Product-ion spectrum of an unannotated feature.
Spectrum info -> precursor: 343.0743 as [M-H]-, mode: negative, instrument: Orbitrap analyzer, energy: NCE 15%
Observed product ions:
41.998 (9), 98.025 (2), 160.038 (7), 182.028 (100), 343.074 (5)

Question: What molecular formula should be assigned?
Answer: C15H15F3N2O2S
Question: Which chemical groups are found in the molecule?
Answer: alcohol; urea; benzene ring; thiophene; trifluoromethyl
Question: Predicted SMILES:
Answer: CC(O)(CNC(=O)Nc1cccc(C(F)(F)F)c1)c1cccs1
